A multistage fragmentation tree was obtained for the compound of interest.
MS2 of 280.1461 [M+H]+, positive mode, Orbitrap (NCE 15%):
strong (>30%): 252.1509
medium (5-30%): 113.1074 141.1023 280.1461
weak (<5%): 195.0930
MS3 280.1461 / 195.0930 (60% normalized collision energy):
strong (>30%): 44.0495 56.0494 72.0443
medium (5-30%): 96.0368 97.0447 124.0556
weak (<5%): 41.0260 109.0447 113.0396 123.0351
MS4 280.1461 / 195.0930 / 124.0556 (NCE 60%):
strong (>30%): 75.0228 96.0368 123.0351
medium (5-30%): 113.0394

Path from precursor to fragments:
C14H19FN3O2+, minus C4H7NO gives C10H12FN2O+, minus C3H5NO gives C7H7FN+
- Which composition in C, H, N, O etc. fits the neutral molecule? C14H18FN3O2
- Structure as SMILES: O=C(CN1CCNC(=O)C1CC)Nc1cccc(F)c1
